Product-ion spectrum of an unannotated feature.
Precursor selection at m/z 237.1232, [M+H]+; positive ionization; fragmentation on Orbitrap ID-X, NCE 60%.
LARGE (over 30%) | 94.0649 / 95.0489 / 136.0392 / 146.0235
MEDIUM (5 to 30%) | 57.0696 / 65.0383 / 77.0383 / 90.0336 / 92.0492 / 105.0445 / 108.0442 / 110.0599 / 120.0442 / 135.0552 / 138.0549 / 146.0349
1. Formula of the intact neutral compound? C12H16N2O3
2. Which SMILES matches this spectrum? CC(C)(C)NC(=O)Nc1cccc(C(=O)O)c1
